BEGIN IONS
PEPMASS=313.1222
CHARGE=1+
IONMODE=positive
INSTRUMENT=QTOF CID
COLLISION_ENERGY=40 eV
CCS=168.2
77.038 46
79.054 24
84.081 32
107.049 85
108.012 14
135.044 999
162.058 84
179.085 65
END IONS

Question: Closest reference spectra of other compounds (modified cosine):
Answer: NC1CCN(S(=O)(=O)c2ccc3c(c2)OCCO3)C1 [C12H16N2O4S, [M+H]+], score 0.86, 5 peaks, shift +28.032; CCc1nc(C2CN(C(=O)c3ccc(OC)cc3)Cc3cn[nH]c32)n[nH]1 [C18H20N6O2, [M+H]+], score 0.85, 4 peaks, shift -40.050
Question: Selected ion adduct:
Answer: [M+H]+
Question: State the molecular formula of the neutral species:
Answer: C14H20N2O4S
Question: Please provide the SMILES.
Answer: Cc1ccc(C(=O)NCC2CCN(S(C)(=O)=O)C2)c(O)c1
